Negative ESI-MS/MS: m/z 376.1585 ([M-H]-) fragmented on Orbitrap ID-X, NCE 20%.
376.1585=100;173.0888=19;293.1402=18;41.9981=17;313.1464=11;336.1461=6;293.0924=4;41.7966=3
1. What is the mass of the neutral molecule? 377.1663
2. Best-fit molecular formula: C18H21F2N5O2
3. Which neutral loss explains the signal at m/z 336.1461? F2H2
4. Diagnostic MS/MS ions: 41.9981 = cyanate
5. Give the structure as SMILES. CC(C)Cn1ncc(C(=O)Nc2ccc3c(c2)CCN3C(N)=O)c1C(F)F
